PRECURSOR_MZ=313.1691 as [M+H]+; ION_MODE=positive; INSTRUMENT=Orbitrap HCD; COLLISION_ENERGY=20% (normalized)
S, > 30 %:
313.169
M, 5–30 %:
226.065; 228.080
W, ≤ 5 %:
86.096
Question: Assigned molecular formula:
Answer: C14H24N4O2S
Question: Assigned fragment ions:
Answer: 228.080 C9H14N3O2S+; 226.065 C9H12N3O2S+
Question: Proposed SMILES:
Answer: CCNS(=O)(=O)c1cccnc1N1CCN(C(C)C)CC1
